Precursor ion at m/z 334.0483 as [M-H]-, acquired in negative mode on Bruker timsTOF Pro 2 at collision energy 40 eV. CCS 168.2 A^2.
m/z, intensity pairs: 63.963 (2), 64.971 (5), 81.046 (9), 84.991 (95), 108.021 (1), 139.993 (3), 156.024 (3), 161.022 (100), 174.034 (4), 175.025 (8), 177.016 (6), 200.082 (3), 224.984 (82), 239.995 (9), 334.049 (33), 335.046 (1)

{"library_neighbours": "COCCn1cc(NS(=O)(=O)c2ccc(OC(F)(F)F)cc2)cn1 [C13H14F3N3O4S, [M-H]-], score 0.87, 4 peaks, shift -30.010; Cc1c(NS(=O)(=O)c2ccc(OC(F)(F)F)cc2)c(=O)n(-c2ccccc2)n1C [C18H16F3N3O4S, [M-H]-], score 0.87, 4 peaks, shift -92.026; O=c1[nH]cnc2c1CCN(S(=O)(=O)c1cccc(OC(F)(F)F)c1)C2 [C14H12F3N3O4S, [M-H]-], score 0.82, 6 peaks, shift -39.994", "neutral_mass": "335.0551", "candidate_formulas": "C12H12F3N3O3S (+1.3 ppm), C17H9N3O5 (+4.0 ppm), C14H13ClF3NO3 (+5.9 ppm), C14H10F5NO3 (-7.5 ppm); 93 CHNOPSFCl formulas within 10 ppm", "formula": "C12H12F3N3O3S", "fragments": "239.995 C7H5F3NO3S-, 224.984 C7H4F3O3S-, 174.034 C5H8N3O2S-, 161.022 C7H4F3O-, 156.024 C5H6N3OS-, 84.991 CF3O-, 81.046 C4H5N2-, 64.971 HO2S-", "groups": "sulfonamide; benzene ring; pyrazole; trifluoromethyl", "smiles": "Cn1nccc1CNS(=O)(=O)c1ccc(OC(F)(F)F)cc1"}
